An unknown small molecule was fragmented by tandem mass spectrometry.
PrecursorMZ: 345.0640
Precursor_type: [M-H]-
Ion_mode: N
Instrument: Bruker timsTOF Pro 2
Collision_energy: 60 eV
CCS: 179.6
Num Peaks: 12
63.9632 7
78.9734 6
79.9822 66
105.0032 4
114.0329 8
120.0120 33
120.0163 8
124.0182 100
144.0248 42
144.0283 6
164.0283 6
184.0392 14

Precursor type [M-H]-; M(neutral) = 345.0640 + 1.0073 = 346.0713 Da.
formula_candidates=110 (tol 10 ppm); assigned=C13H13F3N4O2S; error=+0.4 ppm; rdbe=8
How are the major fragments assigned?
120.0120 C3H6NO2S-, loss of C10H6F3N3
105.0032 C3H5O2S-, loss of C10H7F3N4
79.9822 H2NO2S-, loss of C13H10F3N3
78.9734 HNO2S-, loss of C13H11F3N3
63.9632 O2S-, loss of C13H12F3N4
The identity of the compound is O=S(=O)(NCc1cn(-c2ccccc2C(F)(F)F)nn1)C1CC1, formula C13H13F3N4O2S.
